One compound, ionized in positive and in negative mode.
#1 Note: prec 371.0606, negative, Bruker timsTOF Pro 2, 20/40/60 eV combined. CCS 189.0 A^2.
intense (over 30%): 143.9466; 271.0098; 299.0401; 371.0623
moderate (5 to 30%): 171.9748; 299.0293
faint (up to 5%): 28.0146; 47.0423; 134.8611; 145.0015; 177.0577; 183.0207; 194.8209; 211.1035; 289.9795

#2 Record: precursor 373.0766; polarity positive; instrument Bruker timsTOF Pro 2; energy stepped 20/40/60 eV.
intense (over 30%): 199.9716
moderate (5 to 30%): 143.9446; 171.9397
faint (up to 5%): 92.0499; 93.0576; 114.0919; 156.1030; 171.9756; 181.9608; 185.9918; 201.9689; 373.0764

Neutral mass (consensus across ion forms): 372.0679 from 371.0606 as [M-H]-; 372.0693 from 373.0766 as [M+H]+
1. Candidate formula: C15H21BrN2O4
2. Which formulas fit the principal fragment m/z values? from the [M-H]- precursor, 299.0401 C12H16BrN2O2-, 271.0098 C10H12BrN2O2-, 143.9466 C4H3BrN-
3. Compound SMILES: Brc1cc(C(=O)N(CCC(=O)O)C2CCOCC2)n(CC)c1
